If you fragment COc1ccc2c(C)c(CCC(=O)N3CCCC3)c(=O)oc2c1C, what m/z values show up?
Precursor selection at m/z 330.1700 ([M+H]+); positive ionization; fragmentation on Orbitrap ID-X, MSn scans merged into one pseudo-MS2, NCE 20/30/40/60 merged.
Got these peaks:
115.054 11
131.049 20
145.065 10
174.068 15
189.091 13
217.086 100
231.102 9
259.096 82
